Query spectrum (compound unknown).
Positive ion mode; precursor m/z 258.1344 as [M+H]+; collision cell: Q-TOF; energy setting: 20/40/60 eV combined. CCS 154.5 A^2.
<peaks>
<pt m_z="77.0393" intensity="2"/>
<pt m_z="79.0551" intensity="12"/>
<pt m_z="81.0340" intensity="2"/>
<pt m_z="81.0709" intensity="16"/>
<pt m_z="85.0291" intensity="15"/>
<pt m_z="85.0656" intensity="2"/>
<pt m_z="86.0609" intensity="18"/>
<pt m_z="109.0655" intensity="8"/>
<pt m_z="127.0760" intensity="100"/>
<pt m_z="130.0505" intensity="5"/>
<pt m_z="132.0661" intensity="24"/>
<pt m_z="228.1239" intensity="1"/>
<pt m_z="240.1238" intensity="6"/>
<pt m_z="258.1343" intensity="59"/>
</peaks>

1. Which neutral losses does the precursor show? H2O (water) to 240.1238
2. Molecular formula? C12H19NO5
3. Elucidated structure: O=C(O)C1CN(C(=O)CCC2CCCO2)CCO1
